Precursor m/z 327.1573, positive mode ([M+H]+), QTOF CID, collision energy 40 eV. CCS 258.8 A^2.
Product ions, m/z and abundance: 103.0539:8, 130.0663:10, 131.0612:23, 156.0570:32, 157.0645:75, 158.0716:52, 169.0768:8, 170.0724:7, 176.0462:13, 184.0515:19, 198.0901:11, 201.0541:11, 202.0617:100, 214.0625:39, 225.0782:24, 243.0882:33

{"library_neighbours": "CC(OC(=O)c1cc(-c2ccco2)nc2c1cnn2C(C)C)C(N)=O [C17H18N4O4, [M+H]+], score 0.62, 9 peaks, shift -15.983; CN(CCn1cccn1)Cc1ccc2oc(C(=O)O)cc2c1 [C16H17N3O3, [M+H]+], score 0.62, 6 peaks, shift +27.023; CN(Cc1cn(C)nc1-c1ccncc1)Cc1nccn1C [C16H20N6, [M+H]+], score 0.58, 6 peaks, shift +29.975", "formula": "C16H18N6O2", "fragments": "214.0625 C11H8N3O2+, 202.0617 C10H8N3O2+, 158.0716 C9H8N3+", "groups": "carboxylic acid; pyridine; pyrazole", "smiles": "CCC(C)n1ncc2c(C(=O)O)cc(C=Cc3cn(C)nn3)nc21"}
